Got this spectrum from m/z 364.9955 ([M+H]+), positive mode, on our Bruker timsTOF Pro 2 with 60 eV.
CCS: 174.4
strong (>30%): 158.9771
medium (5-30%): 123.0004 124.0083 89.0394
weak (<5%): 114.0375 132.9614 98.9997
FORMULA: C13H14Cl2N2O2S2
SMILES: Clc1cccc(Cl)c1CS(=O)(=O)NCCc1ncc(C)s1
